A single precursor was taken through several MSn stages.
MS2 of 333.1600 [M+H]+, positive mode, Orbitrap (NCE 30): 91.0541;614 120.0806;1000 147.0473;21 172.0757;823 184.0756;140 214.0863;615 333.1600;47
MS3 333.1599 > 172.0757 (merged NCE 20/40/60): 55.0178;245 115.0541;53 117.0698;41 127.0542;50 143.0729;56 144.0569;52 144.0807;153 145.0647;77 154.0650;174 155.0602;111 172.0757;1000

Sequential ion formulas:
C21H21N2O2+ -(C10H11NO)-> C11H10NO+
formula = C21H20N2O2
smiles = CC(=O)Nc1cccc2ccc3c(c12)CN(Cc1ccccc1)CO3
name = N-(2-benzyl-2,3-dihydro-1H-naphtho[1,2-e][1,3]oxazin-10-yl)acetamide
